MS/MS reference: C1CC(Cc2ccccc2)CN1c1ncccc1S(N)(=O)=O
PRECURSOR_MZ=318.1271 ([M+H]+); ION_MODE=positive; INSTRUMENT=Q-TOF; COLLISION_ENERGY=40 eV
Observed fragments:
medium, 5-30%: 128.063 143.086 163.033 117.070 119.061 115.054 130.066 127.055 131.086 175.033
large, >30%: 91.054 145.076
CCS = 168.1
